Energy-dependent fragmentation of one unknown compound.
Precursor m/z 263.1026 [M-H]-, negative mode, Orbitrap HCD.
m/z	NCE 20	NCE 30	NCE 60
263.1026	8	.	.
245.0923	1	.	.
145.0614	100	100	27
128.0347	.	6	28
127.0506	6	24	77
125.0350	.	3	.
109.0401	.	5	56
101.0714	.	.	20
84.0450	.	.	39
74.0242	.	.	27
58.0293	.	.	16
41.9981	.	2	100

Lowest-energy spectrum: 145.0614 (C5H9N2O3-) on top. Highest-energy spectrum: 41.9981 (CNO-) on top.
1. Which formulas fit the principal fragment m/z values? 145.0614 C5H9N2O3-, 128.0347 C5H6NO3-, 127.0506 C5H7N2O2-, 109.0401 C5H5N2O-, 101.0714 C4H9N2O-, 84.0450 C4H6NO-, 74.0242 C2H4NO2-, 58.0293 C2H4NO-
2. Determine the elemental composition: C13H16N2O4
3. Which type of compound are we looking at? Amino acids, peptides, and analogues
4. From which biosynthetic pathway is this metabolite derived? Amino acids and Peptides / Small peptides / Dipeptides
5. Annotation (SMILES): NC(=O)CCC(NC(=O)Cc1ccccc1)C(=O)O
6. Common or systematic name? Phenylacetylglutamine
7. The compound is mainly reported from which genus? Homo
